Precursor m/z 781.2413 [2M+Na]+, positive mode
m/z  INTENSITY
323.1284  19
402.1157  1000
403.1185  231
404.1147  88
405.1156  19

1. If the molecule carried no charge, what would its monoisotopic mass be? 379.1254
2. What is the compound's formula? C19H22FNO4S
3. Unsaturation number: 9
4. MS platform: Bruker timsTOF Pro 2
5. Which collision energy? 40 eV
6. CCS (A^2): 271.1
